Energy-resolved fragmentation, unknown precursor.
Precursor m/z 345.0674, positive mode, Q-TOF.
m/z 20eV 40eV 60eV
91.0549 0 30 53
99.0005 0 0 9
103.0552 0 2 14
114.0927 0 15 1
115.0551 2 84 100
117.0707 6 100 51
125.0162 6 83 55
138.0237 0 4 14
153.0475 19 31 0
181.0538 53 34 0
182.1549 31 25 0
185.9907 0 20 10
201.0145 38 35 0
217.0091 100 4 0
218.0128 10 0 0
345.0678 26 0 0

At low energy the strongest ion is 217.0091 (C9H10ClO2S+), but at high energy 115.0551 (C9H7+) outgrows it.
Anyone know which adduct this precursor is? [M+H]+. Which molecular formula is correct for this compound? C14H17ClN2O4S. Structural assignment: CC(C)c1ccc(Cl)c(S(=O)(=O)NC2CC(=O)N(C)C2=O)c1. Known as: 2-chloro-N-(1-methyl-2,5-dioxopyrrolidin-3-yl)-5-(propan-2-yl)benzene-1-sulfonamide.
